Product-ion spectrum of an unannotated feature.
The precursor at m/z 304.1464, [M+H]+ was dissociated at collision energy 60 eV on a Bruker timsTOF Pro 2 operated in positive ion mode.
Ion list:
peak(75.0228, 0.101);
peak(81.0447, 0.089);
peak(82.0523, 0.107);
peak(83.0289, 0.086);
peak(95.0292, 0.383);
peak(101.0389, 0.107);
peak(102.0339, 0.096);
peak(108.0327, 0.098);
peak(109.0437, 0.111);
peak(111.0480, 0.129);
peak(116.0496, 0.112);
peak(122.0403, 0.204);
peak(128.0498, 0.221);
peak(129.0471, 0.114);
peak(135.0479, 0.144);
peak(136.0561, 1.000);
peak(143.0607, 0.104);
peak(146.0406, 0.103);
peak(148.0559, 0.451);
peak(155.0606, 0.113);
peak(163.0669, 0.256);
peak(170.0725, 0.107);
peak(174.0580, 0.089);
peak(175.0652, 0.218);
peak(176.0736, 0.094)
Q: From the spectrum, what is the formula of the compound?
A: C16H18FN3O2
Q: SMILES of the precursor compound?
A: O=C(Nc1cnn(-c2ccccc2F)c1C)C(O)C1CCC1
